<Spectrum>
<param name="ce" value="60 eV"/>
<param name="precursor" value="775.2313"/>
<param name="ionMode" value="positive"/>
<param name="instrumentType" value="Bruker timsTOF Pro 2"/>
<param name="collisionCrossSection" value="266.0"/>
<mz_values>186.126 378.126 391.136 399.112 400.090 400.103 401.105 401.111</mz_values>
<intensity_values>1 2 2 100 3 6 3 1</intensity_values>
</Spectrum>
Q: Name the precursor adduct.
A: [2M+Na]+
Q: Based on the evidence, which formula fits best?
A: C17H20N4O4S
Q: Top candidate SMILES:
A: CC(C)c1nc2n(n1)CCCC2NS(=O)(=O)c1ccc2c(c1)C(=O)OC2
